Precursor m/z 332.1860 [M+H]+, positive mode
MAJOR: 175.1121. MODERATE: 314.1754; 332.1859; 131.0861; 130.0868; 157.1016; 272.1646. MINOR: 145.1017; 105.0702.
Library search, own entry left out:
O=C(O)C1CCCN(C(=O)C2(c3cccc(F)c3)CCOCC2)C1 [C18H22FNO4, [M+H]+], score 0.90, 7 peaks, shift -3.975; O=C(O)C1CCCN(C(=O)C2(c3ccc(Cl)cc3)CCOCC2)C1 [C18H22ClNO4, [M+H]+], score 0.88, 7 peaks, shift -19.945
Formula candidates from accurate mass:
C11H27ClFN5O3 (+0.2 ppm), C19H25NO4 (+1.1 ppm), C9H27Cl2N9 (+6.3 ppm); 28 CHNOPSFCl formulas within 10 ppm
What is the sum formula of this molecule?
C19H25NO4
Identify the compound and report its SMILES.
c1(C)ccccc1C1(C(=O)N2CCCC2CC(=O)O)CCOCC1
Instrument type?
Bruker timsTOF Pro 2
Which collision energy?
20 eV
CCS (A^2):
171.3
